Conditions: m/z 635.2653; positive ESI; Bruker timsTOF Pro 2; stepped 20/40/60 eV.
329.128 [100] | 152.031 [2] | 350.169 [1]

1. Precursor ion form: [2M+Na]+
2. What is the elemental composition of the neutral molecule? C16H19FN2O3
3. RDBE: 8
4. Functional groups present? ester; methoxy; urea; benzene ring; aryl fluoride
5. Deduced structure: COC(=O)CCNC(=O)N1CC=C(c2ccc(F)cc2)CC1
